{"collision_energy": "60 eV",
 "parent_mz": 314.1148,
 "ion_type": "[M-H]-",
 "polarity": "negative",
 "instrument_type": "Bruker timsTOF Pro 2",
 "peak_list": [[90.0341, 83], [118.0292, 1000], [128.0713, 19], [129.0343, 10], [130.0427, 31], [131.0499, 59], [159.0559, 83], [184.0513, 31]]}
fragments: 184.0513 C10H6N3O-; 159.0559 C9H7N2O-; 130.0427 C7H4N3-; 118.0292 C7H4NO-; 90.0341 C6H4N-
formula: C16H17N3O4
smiles: O=C(NC1CCC(C(=O)O)C1)c1cc(-c2ccccc2O)[nH]n1
